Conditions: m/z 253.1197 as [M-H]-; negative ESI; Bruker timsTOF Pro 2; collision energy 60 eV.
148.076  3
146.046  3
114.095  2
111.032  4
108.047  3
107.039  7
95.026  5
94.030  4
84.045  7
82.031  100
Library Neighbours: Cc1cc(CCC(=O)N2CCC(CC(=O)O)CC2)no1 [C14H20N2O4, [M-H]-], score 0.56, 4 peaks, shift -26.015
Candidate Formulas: C12H18N2O4 (+1.3 ppm), C7H19ClN6O2 (+4.6 ppm), C11H23ClO4 (-5.9 ppm); 15 CHNOPSFCl formulas within 10 ppm
Formula: C12H18N2O4
Fragments: 108.047 C6H6NO-, 95.026 C4H3N2O-, 94.030 C5H4NO-, 84.045 C4H6NO-, 82.031 C4H4NO-
Smiles: Cc1ncoc1C(=O)N(CC(=O)O)CC(C)(C)C
